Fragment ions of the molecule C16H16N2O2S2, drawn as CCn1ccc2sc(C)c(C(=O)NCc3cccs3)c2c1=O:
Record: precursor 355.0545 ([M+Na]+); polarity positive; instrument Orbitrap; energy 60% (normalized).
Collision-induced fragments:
84.0804(30)  97.0102(93)[C5H5S+]  111.0547(28)  119.0486(100)  148.0848(36)
